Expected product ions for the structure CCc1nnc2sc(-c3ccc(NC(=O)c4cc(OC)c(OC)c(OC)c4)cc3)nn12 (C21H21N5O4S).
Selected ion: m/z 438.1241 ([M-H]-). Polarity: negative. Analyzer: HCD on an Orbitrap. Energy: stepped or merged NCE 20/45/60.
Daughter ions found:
#m/z (Th)	INTENSITY	Annotation
438.124	1000	C21H20N5O4S-
281.056	368
408.077	348	C19H14N5O4S-
127.020	254
296.080	213
311.103	186
137.024	135
135.032	66
81.034	60
295.072	59
120.009	42
109.029	41
